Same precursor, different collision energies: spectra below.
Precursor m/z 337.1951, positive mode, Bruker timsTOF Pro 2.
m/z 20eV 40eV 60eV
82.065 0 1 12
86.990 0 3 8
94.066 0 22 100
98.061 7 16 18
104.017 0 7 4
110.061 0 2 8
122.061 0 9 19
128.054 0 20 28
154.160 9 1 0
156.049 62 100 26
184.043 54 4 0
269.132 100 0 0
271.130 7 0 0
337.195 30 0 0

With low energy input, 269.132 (C13H21N2O2S+) is the prominent product ion; with high energy input, 94.066 (C6H8N+) is.
ADDUCT: [M+H]+
FRAGMENTS: 269.132 C13H21N2O2S+, 184.043 C8H10NO2S+, 156.049 C7H10NOS+, 128.054 C6H10NS+, 122.061 C7H8NO+, 98.061 C5H8NO+, 94.066 C6H8N+, 82.065 C5H8N+
FORMULA: C18H28N2O2S
SMILES: CC12CCC(=O)N1C(C(=O)N(C1CCCC1)C1CCCC1)CS2
